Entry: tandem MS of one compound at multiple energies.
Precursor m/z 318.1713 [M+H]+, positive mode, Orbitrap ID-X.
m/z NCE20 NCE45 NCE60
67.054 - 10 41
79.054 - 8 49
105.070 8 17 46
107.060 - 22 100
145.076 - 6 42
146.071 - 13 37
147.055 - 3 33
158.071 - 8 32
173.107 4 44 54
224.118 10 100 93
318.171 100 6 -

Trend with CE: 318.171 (C19H20N5+) dominant early, 107.060 (C6H7N2+) dominant late.
Key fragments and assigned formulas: 224.118 C14H14N3+, 173.107 C11H13N2+, 158.071 C9H8N3+, 146.071 C8H8N3+, 145.076 C9H9N2+, 107.060 C6H7N2+, 79.054 C6H7+, 67.054 C5H7+. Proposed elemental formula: C19H19N5. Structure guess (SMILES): C1CN(c2cnc3ccccc3n2)C2CN(c3ccccn3)CC12.
